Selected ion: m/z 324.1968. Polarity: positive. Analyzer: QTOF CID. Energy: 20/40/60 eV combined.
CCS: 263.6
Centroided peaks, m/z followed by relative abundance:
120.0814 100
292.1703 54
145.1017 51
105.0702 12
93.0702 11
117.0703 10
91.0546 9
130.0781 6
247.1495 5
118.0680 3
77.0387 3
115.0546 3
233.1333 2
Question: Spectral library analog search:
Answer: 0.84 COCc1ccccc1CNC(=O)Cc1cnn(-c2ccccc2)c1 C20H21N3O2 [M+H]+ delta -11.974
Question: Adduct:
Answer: [M+H]+
Question: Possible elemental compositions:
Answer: C21H25NO2 (+3.1 ppm), C16H26ClN5 (+5.7 ppm), C16H23F2N5 (-8.1 ppm); 21 CHNOPSFCl formulas within 10 ppm
Question: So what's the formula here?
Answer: C21H25NO2
Question: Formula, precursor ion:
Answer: C21H26NO2+
Question: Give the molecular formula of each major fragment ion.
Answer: 292.1703 C20H22NO+, 145.1017 C11H13+, 120.0814 C8H10N+, 105.0702 C8H9+, 93.0702 C7H9+
Question: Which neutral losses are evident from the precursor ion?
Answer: CH4O (methanol) to 292.1703
Question: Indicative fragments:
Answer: 91.0546 = benzyl/tropylium; 77.0387 = phenyl
Question: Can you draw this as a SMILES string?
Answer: COCc1ccccc1CNC(=O)Cc1ccc2c(c1)CCCC2
